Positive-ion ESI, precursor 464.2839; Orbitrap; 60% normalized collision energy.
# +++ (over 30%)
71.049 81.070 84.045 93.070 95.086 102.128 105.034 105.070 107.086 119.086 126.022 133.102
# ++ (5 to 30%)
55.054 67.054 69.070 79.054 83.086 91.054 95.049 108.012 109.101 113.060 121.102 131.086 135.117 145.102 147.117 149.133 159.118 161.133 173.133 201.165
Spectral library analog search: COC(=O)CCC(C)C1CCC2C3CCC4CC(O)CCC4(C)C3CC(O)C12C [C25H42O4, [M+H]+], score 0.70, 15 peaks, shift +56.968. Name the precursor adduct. [M+H-2H2O]+. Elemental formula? C26H45NO6S. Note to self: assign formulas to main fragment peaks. 126.022 C2H8NO3S+, 102.128 C6H16N+, 71.049 C4H7O+. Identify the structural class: Lipids and lipid-like molecules > Steroids and steroid derivatives > Bile acids, alcohols and derivatives. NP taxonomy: Terpenoids > Steroids. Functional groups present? amide; alcohol; sulfonic acid; steroid-type tetracycle. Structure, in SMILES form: CC(CCC(=O)NCCS(=O)(=O)O)C1CCC2C3C(O)CC4CC(O)CCC4(C)C3CCC12C. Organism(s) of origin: Homo sapiens.
